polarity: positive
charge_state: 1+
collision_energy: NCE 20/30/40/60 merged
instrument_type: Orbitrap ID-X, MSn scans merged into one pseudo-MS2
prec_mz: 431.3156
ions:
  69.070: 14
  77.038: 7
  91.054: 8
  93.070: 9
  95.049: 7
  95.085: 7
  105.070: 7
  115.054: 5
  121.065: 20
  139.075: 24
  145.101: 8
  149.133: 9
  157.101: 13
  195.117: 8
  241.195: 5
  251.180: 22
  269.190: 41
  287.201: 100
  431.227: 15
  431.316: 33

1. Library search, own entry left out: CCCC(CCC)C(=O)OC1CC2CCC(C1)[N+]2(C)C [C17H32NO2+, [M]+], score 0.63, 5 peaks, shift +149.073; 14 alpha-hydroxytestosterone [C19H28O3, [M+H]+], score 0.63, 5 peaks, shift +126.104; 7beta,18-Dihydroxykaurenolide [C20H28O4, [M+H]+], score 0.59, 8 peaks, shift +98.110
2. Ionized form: [M+H]+
3. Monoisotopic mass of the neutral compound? 430.3083
4. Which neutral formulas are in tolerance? C27H42O4 (0.0 ppm), C20H42N6O2S (-1.6 ppm), C21H43N4O3P (+2.4 ppm), C20H39FN6O3 (+3.6 ppm); 16 CHNOPSFCl formulas within 5 ppm
5. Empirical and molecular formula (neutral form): C27H42O4
6. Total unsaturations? 7
7. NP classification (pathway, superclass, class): Terpenoids > Steroids > Spirostane steroids
8. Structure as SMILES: CC1CCC2(OC1)OC1CC3C4CC=C5CC(O)CC(O)C5(C)C4CCC3(C)C1C2C
9. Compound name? (25RS)-Ruscogenin
10. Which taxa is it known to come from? Tribulus terrestris, Sansevieria hyacinthoides and others
